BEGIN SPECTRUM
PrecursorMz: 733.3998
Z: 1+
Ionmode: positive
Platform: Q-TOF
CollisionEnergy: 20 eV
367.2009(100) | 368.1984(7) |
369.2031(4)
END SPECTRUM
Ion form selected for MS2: [2M+H]+
How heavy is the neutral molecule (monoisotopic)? 366.1943
Elemental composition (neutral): C22H26N2O3
Identify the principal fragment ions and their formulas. 367.2009 C22H27N2O3+
